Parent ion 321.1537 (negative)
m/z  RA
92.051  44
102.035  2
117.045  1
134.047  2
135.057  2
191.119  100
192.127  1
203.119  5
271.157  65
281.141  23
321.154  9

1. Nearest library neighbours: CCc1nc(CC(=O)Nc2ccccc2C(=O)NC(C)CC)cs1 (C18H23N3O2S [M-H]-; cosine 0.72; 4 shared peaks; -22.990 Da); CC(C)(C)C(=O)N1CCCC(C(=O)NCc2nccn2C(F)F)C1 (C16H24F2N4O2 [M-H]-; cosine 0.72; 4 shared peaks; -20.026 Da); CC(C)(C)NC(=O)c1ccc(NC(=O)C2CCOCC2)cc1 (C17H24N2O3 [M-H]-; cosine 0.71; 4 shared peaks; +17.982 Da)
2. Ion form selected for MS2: [M-H]-
3. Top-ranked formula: C16H20F2N4O
4. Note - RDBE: 8
5. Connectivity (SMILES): CC(C)(C)NC(=O)c1ccc(NCc2nccn2C(F)F)cc1
6. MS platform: Bruker timsTOF Pro 2
7. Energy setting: stepped 20/40/60 eV
8. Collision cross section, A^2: 182.7
